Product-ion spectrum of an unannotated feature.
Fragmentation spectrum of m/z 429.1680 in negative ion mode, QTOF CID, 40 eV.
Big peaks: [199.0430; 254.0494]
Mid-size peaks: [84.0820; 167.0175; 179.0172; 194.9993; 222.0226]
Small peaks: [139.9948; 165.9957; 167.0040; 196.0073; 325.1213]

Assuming [M+HCOO]-, subtracting the adduct gives 429.1680 - 44.9982 = 384.1698 Da for the neutral.
formula_candidates=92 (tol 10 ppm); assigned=C18H28N2O5S; error=-5.5 ppm; rdbe=6
Top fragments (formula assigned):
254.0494 C11H12NO4S-, loss of C8H17NO3
222.0226 C10H8NO3S-, loss of C9H21NO4
199.0430 C9H11O3S-, loss of C10H18N2O4
179.0172 C9H7O2S-, loss of C10H22N2O5
84.0820 C5H10N-, loss of C14H19NO7S
Hence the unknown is COCCS(=O)(=O)c1ccc(CNC(=O)N2CCC(C)OC(C)C2)cc1, corresponding to C18H28N2O5S.
